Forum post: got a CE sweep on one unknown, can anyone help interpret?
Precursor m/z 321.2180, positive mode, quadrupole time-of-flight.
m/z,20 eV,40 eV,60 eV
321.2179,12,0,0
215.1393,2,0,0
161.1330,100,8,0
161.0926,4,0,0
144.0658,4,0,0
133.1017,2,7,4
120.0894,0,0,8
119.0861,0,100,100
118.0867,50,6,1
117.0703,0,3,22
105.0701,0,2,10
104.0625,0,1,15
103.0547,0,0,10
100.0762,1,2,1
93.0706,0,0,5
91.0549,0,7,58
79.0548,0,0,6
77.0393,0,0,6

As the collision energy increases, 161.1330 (C12H17+) gives way to 119.0861 (C9H11+) as the dominant ion.
{"adduct": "[M+H]+", "fragments": "161.1330 C12H17+; 119.0861 C9H11+; 118.0867 C5H12NO2+; 117.0703 C9H9+; 104.0625 C8H8+; 103.0547 C8H7+; 91.0549 C7H7+", "formula": "C18H28N2O3", "smiles": "CCc1ccc(C(NC(=O)N2CCOC(CO)C2)C(C)C)cc1"}
